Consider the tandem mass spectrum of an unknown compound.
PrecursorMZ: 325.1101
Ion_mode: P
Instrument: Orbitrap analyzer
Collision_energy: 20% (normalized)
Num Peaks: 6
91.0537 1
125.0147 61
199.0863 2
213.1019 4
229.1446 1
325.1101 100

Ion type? [M+H]+. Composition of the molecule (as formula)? C19H17ClN2O. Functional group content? benzene ring, aryl chloride. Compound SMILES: Cc1ccc(-c2ccc(=O)n(Cc3ccccc3Cl)n2)c(C)c1.
